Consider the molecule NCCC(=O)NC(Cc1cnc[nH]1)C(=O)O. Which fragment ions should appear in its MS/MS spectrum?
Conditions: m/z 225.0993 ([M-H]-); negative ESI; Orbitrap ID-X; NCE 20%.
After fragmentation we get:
88.0399:8|110.0719:50|154.0617:100|163.0985:13
181.1090:9|225.0985:71
